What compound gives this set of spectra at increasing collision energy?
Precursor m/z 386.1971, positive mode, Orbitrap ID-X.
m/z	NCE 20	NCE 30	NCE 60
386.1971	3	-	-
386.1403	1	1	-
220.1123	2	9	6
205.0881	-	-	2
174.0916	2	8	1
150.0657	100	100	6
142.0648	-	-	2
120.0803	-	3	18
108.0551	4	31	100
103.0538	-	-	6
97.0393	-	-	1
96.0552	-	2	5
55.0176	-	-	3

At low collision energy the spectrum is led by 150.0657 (C7H8N3O+); at high energy, 108.0551 (C5H6N3+) takes over.
1. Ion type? [M+H]+
2. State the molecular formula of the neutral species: C23H23N5O
3. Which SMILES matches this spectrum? O=C(CCNc1ncccn1)NCC(c1ccccc1)c1c[nH]c2ccccc12
